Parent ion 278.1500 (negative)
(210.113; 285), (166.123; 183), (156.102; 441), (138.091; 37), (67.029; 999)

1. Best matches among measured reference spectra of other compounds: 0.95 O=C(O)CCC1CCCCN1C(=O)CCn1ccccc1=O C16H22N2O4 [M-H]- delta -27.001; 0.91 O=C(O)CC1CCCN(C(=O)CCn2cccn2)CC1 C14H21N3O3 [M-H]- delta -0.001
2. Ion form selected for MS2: [M-H]-
3. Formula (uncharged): C14H21N3O3
4. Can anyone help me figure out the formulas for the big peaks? 210.113 C11H16NO3-, 166.123 C10H16NO-, 156.102 C8H14NO2-, 138.091 C8H12NO-, 67.029 C3H3N2-
5. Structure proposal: O=C(O)CCC1CCCN(C(=O)CCn2ccnc2)C1
6. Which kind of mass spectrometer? Bruker timsTOF Pro 2
7. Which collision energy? 40 eV
8. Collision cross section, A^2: 186.0
